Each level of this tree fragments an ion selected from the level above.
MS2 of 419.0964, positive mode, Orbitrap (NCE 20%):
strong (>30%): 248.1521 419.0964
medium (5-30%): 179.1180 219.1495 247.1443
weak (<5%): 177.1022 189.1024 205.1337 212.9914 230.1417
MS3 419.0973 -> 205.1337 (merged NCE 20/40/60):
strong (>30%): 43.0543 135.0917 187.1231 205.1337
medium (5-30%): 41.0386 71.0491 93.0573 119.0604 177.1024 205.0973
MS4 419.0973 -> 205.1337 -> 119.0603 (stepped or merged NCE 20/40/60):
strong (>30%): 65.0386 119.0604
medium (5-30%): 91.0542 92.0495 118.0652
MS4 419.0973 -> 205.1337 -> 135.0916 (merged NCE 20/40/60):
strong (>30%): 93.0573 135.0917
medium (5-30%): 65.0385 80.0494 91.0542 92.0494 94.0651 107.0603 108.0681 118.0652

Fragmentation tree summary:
C20H24BrN2O3+ -(C8H7BrO2)-> C12H17N2O+ -(C5H10O)-> C7H7N2+
C20H24BrN2O3+ -(C8H7BrO2)-> C12H17N2O+ -(C4H6O)-> C8H11N2+
- What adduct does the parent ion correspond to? [M+H]+
- What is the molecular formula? C20H23BrN2O3
- In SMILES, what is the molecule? CC(C)(Oc1ccc(Br)cc1)C(=O)Nc1ccccc1N1CCOCC1
